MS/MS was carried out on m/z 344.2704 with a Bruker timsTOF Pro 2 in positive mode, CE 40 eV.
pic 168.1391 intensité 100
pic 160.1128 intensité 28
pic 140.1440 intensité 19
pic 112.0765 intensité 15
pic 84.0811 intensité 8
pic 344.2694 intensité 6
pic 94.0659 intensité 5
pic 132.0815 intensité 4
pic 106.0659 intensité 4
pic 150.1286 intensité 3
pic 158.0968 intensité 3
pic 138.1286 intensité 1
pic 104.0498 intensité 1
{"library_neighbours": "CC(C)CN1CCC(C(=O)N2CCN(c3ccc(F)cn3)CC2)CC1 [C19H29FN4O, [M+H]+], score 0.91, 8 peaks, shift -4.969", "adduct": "[M+H]+", "neutral_mass": "343.2624", "formula": "C21H33N3O", "precursor_ion": "C21H34N3O+", "fragments": "168.1391 C10H18NO+; 160.1128 C11H14N+; 140.1440 C9H18N+; 132.0815 C9H10N+; 112.0765 C6H10NO+; 106.0659 C7H8N+; 94.0659 C6H8N+; 84.0811 C5H10N+", "smiles": "c1cccc(N2CCC(NC(=O)C3CCN(CC(C)C)CC3)CC2)c1"}
